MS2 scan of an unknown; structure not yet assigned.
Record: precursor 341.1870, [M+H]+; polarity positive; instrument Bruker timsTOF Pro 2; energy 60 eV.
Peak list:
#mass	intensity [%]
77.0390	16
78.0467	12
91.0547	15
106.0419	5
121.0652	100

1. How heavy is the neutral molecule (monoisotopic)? 340.1787
2. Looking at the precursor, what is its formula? C20H25N2O3+
3. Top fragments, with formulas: 121.0652 C8H9O+, 91.0547 C7H7+, 77.0390 C6H5+
4. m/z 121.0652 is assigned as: C8H9O+
5. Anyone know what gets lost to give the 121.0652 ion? C12H16N2O2
6. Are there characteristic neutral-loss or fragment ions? 121.0652 = methoxybenzyl; 91.0547 = benzyl/tropylium; 77.0390 = phenyl
7. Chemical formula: C20H24N2O3
8. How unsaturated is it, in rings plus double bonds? 10
9. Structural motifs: amide; methoxy; tertiary amine; benzene ring; piperazine; furan
10. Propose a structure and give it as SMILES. o1cccc1C1CC1C(=O)N1CCN(Cc2ccc(OC)cc2)CC1
